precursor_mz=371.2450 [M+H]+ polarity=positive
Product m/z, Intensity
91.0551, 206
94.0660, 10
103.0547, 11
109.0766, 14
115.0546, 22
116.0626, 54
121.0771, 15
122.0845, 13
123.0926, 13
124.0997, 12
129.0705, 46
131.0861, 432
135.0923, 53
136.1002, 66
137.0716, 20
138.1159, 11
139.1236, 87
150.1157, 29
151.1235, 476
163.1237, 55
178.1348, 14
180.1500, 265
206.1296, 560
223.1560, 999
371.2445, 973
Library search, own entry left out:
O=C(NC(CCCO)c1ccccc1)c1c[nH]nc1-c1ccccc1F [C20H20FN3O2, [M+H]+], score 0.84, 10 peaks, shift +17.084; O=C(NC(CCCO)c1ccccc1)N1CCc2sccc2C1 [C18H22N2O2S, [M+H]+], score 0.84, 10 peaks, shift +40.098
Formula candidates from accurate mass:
C18H31FN4O3 (-0.8 ppm), C21H30N4O2 (+2.3 ppm), C13H34N6O4S (+4.0 ppm), C16H31ClN8 (+4.6 ppm), C18H36F2O3S (+6.5 ppm); 36 CHNOPSFCl formulas within 10 ppm
Elemental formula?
C21H30N4O2
Give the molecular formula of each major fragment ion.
223.1560 C11H19N4O+; 206.1296 C11H16N3O+; 151.1235 C9H15N2+
Going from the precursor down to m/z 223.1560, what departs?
C10H12O
Can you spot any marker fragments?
91.0551 = benzyl/tropylium
Structure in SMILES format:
CC(C)c1nc2c(n1C)CCN(C(=O)NC(CCCO)c1ccccc1)C2
Instrument:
Bruker timsTOF Pro 2
CE:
20/40/60 eV combined
CCS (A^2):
192.2
